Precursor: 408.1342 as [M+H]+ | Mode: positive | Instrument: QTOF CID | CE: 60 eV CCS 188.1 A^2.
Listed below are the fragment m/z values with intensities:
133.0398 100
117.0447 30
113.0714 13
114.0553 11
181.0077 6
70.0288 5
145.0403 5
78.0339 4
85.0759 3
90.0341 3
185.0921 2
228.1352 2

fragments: 133.0398 C7H5N2O+; 117.0447 C7H5N2+; 113.0714 C5H9N2O+
formula: C17H21N5O5S
smiles: O=C(C(=O)N1CCN(S(=O)(=O)c2c[nH]c3ncccc23)CC1)N1CCOCC1
